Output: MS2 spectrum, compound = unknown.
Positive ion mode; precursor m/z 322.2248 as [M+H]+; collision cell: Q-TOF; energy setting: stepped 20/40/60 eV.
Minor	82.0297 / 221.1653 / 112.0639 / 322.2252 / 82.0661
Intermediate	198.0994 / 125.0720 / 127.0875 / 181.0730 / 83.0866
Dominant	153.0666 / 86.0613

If [M+H]+ is correct, the neutral compound is 322.2248 - 1.0073 = 321.2175 Da.
For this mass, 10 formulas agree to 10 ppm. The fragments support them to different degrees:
C13H28FN5O3 -0.3 ppm, 99%
C14H32N3O3P -1.9 ppm, 55%
C15H32ClN3O2 -2.4 ppm, 43%
C16H27N5O2 +3.3 ppm, 100%
C11H28ClN9 +5.9 ppm, 61%
Result: C16H27N5O2 (+3.3 ppm, RDBE 6). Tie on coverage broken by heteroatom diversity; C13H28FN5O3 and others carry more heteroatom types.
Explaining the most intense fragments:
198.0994 C7H12N5O2+, loss of C9H16
181.0730 C7H9N4O2+, loss of C9H19N
86.0613 C4H8NO+, loss of C12H20N4O
83.0866 C6H11+, loss of C10H17N5O2
Structure: CCCCC(NC(=O)c1cn(CC(=O)N(C)C)nn1)C1CCC1 (C16H27N5O2).
